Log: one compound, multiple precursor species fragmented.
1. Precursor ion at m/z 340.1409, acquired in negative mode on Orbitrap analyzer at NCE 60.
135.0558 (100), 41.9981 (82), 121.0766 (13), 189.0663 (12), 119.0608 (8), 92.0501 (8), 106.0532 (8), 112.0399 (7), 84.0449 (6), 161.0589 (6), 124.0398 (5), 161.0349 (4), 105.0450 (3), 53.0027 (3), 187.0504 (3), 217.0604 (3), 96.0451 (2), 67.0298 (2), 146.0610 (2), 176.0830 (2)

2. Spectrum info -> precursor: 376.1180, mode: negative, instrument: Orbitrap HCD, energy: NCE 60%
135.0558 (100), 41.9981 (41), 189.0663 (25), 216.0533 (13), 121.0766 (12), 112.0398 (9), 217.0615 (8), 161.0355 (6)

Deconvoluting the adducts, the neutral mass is 341.1482 from 340.1409 as [M-H]-; 341.1486 from 376.1180 as [M+Cl]-.
1. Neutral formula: C17H19N5O3
2. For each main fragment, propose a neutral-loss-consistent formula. from the [M+Cl]- precursor, 217.0615 C11H9N2O3-, 189.0663 C10H9N2O2-, 135.0558 C7H7N2O-, 121.0766 C7H9N2-, 41.9981 CNO-
3. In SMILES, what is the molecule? CN1C(=O)CC(C(=O)Nc2cccc(C(N)=O)c2)C1c1ccnn1C
